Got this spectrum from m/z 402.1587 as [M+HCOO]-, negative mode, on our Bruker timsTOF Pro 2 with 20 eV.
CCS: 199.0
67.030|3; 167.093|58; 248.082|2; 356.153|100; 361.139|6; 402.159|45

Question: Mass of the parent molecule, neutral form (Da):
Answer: 357.1601
Question: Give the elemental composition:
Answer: C18H20FN5O2
Question: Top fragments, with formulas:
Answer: 356.153 C18H19FN5O2-, 167.093 C7H11N4O-, 67.030 C3H3N2-
Question: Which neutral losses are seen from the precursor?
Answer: CH2O2 (formic acid from the adduct) to 356.153
Question: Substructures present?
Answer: urea, benzene ring, imidazole, aryl fluoride
Question: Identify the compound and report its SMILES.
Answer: O=C(NCCCn1ccnc1)NCCc1coc(-c2ccc(F)cc2)n1
